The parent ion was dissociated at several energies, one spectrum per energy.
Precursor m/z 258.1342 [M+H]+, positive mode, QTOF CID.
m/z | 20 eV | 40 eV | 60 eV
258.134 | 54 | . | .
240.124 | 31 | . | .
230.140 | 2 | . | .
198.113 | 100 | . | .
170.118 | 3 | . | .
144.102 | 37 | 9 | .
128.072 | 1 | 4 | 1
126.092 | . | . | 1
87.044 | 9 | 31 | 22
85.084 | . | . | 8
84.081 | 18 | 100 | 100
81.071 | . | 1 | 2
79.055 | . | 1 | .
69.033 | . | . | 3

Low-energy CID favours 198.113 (C10H16NO3+), whereas high-energy CID favours 84.081 (C5H10N+).
Formula	C12H19NO5
Smiles	O=C(O)CC1CCCCN1C(=O)C1COCCO1
